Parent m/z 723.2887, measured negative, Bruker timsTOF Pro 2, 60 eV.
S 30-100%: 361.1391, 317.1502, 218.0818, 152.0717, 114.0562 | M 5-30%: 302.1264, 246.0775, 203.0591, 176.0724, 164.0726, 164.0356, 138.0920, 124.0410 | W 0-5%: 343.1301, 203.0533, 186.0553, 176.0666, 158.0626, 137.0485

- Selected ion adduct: [2M-H]-
- Molecular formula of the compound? C18H22N2O6
- MS2 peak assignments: 361.1391 C18H21N2O6-; 317.1502 C17H21N2O4-; 218.0818 C12H12NO3-; 152.0717 C8H10NO2-; 114.0562 C5H8NO2-
- Give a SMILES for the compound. OC(=O)C1CCCN1C(=O)C1CC(=O)N(c2ccc(OC)cc2OC)C1
